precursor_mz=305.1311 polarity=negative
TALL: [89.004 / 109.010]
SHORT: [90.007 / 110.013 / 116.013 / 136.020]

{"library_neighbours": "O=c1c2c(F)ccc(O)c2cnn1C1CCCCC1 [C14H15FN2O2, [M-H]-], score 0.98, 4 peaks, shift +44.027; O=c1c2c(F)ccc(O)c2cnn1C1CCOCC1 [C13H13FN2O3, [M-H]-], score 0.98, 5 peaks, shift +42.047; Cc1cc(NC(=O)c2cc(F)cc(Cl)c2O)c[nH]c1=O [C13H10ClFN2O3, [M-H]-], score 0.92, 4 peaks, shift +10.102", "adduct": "[M-H]-", "formula": "C16H19FN2O3", "name": "8-fluoro-5-hydroxy-2-(2,2,5,5-tetramethyloxolan-3-yl)-1,2-dihydrophthalazin-1-one", "smiles": "CC1(C)CC(n2ncc3c(O)ccc(F)c3c2=O)C(C)(C)O1", "instrument": "Bruker timsTOF Pro 2", "collision_energy": "60 eV", "ccs": "172.1"}
